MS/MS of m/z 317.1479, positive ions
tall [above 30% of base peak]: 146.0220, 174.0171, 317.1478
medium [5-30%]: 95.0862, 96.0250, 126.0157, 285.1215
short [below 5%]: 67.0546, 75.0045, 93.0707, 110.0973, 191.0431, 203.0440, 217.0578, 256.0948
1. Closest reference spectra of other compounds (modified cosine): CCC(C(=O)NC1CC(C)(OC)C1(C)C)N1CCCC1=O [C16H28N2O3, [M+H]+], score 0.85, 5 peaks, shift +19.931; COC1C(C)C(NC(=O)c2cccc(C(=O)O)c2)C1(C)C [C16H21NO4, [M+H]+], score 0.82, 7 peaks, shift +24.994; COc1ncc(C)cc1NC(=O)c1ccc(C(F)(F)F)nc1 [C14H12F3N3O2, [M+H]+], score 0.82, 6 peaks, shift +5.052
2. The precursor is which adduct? [M+H]+
3. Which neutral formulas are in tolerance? C8H19F3N8S (+0.2 ppm), C18H21FN2S (-1.0 ppm), C15H19F3N2O2 (+2.4 ppm), C10H20N8O2S (-7.5 ppm), C18H16N6 (-9.6 ppm); 42 CHNOPSFCl formulas within 10 ppm
4. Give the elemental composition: C15H19F3N2O2
5. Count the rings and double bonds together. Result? 6
6. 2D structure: COCC1(C)CCN(C(=O)c2ccc(C(F)(F)F)nc2)CC1
7. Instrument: Bruker timsTOF Pro 2
8. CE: stepped 20/40/60 eV
9. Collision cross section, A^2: 174.2
